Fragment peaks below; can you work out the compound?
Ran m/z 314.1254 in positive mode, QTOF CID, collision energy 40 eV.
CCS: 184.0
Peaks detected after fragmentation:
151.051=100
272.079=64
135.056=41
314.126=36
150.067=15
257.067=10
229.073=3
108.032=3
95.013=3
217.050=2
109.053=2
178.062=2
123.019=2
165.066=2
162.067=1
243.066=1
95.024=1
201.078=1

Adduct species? [M+H]+
Based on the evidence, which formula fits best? C15H15N5O3
Tentative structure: O=c1ccc(-c2noc(-c3ccc(=O)n(CCC)n3)n2)cn1C
Which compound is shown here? 6-[3-(1-methyl-6-oxo-1,6-dihydropyridin-3-yl)-1,2,4-oxadiazol-5-yl]-2-propyl-2,3-dihydropyridazin-3-one
